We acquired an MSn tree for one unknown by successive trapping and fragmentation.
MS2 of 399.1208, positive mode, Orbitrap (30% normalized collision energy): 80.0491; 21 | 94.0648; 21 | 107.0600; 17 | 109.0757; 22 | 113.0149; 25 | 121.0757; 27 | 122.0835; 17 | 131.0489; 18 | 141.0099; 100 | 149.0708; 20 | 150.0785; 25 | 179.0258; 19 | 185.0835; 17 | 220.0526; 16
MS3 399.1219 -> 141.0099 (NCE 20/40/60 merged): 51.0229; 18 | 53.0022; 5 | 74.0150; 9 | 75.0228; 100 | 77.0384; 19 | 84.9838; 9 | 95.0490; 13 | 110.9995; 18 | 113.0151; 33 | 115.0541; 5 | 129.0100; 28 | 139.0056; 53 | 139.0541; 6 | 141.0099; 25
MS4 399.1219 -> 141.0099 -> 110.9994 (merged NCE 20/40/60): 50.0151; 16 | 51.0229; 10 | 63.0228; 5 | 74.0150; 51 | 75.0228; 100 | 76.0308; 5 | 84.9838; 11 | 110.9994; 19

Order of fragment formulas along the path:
C20H20ClN4O3+ -(C13H14N4O2)-> C7H6ClO+ -(CH2O)-> C6H4Cl+
Which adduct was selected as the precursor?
[M+H]+
Which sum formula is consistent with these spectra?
C20H19ClN4O3
Enter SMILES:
O=C(COc1ccc(Cl)cc1)N1CC(n2cc(COc3ccccc3)nn2)C1
